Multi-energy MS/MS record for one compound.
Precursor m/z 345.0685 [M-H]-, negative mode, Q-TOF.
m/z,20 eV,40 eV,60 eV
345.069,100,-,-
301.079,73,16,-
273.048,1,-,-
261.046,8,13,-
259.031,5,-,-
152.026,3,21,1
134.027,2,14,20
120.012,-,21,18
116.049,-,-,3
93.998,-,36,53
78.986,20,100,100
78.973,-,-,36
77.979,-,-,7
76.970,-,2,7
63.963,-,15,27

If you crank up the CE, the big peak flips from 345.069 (C14H18ClN2O4S-) to 78.986 (CH3O2S-).
Fragment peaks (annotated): 301.079 C13H18ClN2O2S-; 261.046 C10H14ClN2O2S-; 152.026 C8H7ClN-; 134.027 C4H8NO2S-; 120.012 C3H6NO2S-; 93.998 CH4NO2S-; 78.986 CH3O2S-; 78.973 HNO2S-
Deduce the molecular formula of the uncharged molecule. C14H19ClN2O4S
Structure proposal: CC1CN(Cc2c(Cl)cccc2C(=O)O)CCN1S(C)(=O)=O
